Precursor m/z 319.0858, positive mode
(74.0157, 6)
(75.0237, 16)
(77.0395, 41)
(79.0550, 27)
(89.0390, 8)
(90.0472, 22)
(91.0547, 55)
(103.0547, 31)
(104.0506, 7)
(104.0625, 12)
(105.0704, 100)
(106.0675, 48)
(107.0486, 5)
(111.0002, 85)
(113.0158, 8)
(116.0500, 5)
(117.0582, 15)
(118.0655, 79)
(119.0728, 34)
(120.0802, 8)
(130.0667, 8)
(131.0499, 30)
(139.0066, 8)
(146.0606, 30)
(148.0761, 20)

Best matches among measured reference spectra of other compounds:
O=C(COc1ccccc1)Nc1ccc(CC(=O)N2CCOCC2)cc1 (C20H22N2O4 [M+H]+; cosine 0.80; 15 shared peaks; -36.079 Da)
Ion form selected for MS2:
[M+H]+
What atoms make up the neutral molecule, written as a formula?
C16H15ClN2O3
Are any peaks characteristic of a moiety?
91.0547 = benzyl/tropylium, 77.0395 = phenyl
Anyone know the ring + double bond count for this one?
10
Resolved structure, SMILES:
NC(=O)Cc1ccc(NC(=O)COc2ccc(Cl)cc2)cc1
Any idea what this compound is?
N-[4-(carbamoylmethyl)phenyl]-2-(4-chlorophenoxy)acetamide
Instrument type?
Bruker timsTOF Pro 2
Which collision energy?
60 eV
